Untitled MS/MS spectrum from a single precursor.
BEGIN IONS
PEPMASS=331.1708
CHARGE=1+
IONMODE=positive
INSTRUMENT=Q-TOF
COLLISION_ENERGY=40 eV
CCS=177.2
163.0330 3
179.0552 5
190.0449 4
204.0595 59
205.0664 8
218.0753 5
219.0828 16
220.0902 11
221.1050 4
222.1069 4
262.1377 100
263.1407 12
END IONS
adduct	[M+H]+
formula	C16H22N6S
groups	thiophene, pyrimidine
smiles	Cc1nc(NC(C)Cn2cncn2)c2c(CC(C)C)csc2n1
